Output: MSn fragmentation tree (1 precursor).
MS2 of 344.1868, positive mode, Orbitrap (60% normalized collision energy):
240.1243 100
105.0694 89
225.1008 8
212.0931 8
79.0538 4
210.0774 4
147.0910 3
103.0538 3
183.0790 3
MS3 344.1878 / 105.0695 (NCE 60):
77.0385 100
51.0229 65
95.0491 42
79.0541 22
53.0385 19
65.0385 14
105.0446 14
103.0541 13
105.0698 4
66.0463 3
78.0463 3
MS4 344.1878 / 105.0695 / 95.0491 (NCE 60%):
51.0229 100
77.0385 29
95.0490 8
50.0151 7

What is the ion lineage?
C21H22N5+, minus C13H13N5 gives C8H9+
ADDUCT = [M+H]+
FORMULA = C21H21N5
SMILES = CCc1ccc(Nc2ncnc3c2cnn3Cc2ccc(C)cc2)cc1
NAME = N-(4-ethylphenyl)-1-(4-methylbenzyl)-1H-pyrazolo[3,4-d]pyrimidin-4-amine
